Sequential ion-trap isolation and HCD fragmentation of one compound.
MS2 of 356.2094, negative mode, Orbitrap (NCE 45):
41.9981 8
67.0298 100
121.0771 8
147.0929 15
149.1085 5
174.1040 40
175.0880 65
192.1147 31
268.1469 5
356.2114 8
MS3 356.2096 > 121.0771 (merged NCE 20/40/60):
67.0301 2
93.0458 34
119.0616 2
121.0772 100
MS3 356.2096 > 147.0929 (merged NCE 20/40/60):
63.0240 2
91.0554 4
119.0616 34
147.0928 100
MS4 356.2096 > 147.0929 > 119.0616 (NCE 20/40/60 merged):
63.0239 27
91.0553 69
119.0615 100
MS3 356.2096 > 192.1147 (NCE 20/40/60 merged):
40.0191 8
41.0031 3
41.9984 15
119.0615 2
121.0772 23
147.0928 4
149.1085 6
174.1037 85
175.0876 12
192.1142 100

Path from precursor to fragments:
C19H26N5O2- -(C12H17N3O2)-> C7H9N2-
C19H26N5O2- -(C10H15N3O2)-> C9H11N2- -(C2H4)-> C7H7N2-
C19H26N5O2- -(C9H12N2O)-> C10H14N3O-
1. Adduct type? [M-H]-
2. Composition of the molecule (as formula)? C19H27N5O2
3. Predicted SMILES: O=C(CCc1n[nH]c2c1CCCC2)NC1CC(Cn2cccn2)CC1O
